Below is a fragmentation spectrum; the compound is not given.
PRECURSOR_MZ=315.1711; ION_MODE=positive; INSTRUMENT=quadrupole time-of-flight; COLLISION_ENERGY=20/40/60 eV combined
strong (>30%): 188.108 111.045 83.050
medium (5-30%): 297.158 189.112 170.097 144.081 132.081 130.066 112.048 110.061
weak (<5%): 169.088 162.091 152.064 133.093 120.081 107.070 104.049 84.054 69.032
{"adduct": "[M+H]+", "neutral_mass": "314.1630", "precursor_ion": "C18H23N2O3+", "fragments": "188.108 C12H14NO+, 111.045 C6H7O2+, 83.050 C5H7O+", "formula": "C18H22N2O3", "rdbe": "9", "groups": "lactam; alcohol; secondary amine; benzene ring; furan", "name": "1-{3-[1-({[5-(hydroxymethyl)furan-2-yl]methyl}amino)ethyl]phenyl}pyrrolidin-2-one", "smiles": "CC(NCc1ccc(CO)o1)c1cccc(N2CCCC2=O)c1"}
